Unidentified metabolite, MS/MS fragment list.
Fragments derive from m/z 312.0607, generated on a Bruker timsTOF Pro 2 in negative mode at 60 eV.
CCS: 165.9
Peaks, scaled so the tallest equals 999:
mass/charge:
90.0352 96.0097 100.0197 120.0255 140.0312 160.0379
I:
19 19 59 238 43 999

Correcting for [M-H]-, the parent compound comes out at 312.0607 + 1.0073 = 313.0680 Da.
Formula: C13H10F3N3O3, +1.8 ppm, RDBE 9 (one of 63 candidates at 10 ppm).
The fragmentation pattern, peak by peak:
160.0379 C7H5F3N-, loss of C6H4N2O3
140.0312 C7H4F2N-, loss of C6H5FN2O3
120.0255 C7H3FN-, loss of C6H6F2N2O3
100.0197 C7H2N-, loss of C6H7F3N2O3
Cleavage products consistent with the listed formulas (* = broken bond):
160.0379 *Nc1cccc(C(F)(F)F)c1
Identity: 2-(3,6-dioxo-1,2,3,6-tetrahydropyridazin-1-yl)-N-[3-(trifluoromethyl)phenyl]acetamide, C13H10F3N3O3, structure O=C(Cn1[nH]c(=O)ccc1=O)Nc1cccc(C(F)(F)F)c1.
